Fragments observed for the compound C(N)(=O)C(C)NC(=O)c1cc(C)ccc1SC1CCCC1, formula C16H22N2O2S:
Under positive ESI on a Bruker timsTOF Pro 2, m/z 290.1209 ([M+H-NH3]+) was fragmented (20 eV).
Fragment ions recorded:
- Big peaks: 201.0740 [C13H13S+], 219.0851 [C13H15OS+]
- Mid-size peaks: 219.0799
- Small peaks: 186.0508 [C12H10S+], 175.0574 [C11H11S+], 109.0642, 262.1265 [C15H20NOS+], 290.1256, 194.0650 [C10H12NOS+], 151.0200, 244.0763
